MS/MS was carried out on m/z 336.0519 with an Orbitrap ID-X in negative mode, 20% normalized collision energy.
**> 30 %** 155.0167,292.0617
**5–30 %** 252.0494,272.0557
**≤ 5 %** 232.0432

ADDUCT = [M-H]-
FORMULA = C13H14F3NO4S
SMILES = Cc1cccc(S(=O)(=O)N2CCC(C(=O)O)(C(F)(F)F)C2)c1
